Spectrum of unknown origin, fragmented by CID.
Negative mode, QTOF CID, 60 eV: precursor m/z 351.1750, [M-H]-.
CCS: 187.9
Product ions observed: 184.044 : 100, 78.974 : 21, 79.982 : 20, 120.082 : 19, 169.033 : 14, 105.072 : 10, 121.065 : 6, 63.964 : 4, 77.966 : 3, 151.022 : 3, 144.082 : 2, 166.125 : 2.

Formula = C18H28N2O3S
Rdbe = 6
Smiles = C1(CNC(=O)C(C)(C)NS(=O)(=O)c2cc(C)ccc2C)CCCC1
Name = N-(cyclopentylmethyl)-2-(2,5-dimethylbenzenesulfonamido)-2-methylpropanamide
